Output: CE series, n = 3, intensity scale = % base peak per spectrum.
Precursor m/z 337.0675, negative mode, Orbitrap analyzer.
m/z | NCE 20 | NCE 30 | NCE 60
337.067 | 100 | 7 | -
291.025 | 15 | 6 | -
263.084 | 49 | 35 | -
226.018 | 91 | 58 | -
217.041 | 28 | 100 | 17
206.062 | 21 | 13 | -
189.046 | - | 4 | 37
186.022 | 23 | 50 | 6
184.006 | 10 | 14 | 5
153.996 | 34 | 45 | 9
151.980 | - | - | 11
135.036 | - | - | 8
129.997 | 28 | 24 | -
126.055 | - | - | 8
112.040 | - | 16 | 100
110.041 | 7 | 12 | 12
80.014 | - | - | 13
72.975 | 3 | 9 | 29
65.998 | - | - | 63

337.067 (C15H14FN2O4S-) is most intense at low collision energy but is overtaken by 112.040 (C5H6NO2-) at high collision energy.
1. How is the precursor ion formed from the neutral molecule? [M-H]-
2. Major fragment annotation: 291.025 C13H8FN2O3S-; 263.084 C13H12FN2O3-; 226.018 C9H8NO4S-; 186.022 C7H8NO3S-; 184.006 C7H6NO3S-; 153.996 C6H4NO2S-; 151.980 C6H2NO2S-; 129.997 C4H4NO2S-
3. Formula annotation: C15H15FN2O4S
4. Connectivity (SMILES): C(=O)(C=C1SCC(=O)N1CC(=O)Nc1cccc(F)c1)OCC
